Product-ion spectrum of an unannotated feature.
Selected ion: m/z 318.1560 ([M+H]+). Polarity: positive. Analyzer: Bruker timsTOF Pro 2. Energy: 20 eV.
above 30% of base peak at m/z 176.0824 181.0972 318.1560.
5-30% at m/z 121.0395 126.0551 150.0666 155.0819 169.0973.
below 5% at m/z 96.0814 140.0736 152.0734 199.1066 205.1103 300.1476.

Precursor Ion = C15H20N5O3+
Formula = C15H19N5O3
Smiles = C1(N2CC(C(=O)NC)CC2=O)CN(C(=O)c2cnc(C)cn2)C1
Name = N-methyl-1-[1-(5-methylpyrazine-2-carbonyl)azetidin-3-yl]-5-oxopyrrolidine-3-carboxamide
